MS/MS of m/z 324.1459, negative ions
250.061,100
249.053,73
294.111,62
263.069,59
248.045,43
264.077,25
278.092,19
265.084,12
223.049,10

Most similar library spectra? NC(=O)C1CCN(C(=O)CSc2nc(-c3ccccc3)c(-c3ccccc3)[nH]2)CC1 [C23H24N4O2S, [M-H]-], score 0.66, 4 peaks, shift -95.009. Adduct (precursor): [M-H]-. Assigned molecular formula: C17H19N5O2. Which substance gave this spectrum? Pixantrone. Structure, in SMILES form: NCCNc1ccc(NCCN)c2c1C(=O)c1ccncc1C2=O. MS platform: Orbitrap ID-X. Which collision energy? NCE 45.
